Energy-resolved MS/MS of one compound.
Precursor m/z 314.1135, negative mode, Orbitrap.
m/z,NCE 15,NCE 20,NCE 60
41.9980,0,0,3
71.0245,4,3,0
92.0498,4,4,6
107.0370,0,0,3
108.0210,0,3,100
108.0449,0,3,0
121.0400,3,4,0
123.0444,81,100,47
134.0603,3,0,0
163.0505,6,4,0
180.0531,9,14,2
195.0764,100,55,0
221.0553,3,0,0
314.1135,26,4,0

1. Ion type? [M-H]-
2. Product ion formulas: 195.0764 C9H11N2O3-; 180.0531 C8H8N2O3-; 123.0444 C7H7O2-
3. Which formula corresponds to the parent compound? C16H17N3O4
4. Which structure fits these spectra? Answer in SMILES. COc1ccccc1OCC(=O)NNC(=O)Nc1ccccc1
5. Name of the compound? 2-[(2-methoxyphenoxy)acetyl]-N-phenylhydrazinecarboxamide
